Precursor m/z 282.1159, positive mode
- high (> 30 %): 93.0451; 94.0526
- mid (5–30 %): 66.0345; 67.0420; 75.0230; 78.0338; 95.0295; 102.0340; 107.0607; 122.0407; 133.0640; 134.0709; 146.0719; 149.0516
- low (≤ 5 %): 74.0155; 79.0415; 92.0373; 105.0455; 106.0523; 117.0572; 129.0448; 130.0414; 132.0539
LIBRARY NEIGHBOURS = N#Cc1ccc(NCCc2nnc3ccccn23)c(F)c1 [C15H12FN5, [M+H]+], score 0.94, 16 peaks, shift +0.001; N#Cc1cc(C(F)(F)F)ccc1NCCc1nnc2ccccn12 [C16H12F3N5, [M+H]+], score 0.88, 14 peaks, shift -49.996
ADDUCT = [M+H]+
NEUTRAL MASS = 281.1077
CANDIDATE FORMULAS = C7H19N7OS2 (-2.2 ppm), C15H12FN5 (+3.4 ppm), C8H20N5O2PS (+3.9 ppm), C11H18ClF2N3O (-7.2 ppm); 23 CHNOPSFCl formulas within 10 ppm
FORMULA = C15H12FN5
GROUPS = aniline nitrogen, nitrile, benzene ring, pyridine, aryl fluoride
SMILES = c12ccccn1c(CCNc1cccc(F)c1C#N)nn2
INSTRUMENT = Bruker timsTOF Pro 2
COLLISION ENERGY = 60 eV
CCS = 158.8
